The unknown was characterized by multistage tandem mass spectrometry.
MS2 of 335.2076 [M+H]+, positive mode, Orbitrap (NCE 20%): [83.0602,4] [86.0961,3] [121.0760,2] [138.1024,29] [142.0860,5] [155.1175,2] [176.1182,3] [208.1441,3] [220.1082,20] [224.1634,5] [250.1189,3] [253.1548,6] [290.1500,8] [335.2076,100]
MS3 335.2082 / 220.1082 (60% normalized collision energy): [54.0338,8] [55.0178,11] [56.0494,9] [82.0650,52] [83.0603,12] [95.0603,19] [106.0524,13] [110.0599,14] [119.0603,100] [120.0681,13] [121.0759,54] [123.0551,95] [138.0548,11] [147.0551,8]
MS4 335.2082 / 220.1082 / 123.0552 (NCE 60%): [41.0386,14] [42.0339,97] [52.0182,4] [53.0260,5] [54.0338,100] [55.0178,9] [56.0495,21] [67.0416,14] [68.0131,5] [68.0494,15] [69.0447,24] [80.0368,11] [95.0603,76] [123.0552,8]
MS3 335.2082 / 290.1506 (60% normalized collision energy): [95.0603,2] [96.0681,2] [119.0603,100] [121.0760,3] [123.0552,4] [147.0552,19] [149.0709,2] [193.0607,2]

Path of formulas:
C17H27N4O3+, minus C6H13NO gives C11H14N3O2+, minus C5H7NO gives C6H7N2O+
C17H27N4O3+, minus C2H7N gives C15H20N3O3+
Question: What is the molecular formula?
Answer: C17H26N4O3
Question: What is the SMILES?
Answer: CCN1C(=O)CC(C(=O)N2CCOC(C)(C)C2)C1c1nccn1C
